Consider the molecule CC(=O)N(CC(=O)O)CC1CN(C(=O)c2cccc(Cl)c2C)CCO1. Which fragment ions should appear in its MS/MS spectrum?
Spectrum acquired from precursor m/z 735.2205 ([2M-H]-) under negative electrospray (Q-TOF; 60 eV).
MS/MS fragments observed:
[72.045 0.09] C3H6NO-, [125.016 0.04] C7H6Cl-, [169.007 0.21], [212.048 0.12] C10H11ClNO2-, [325.095 1.00] C15H18ClN2O4-
CCS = 257.3
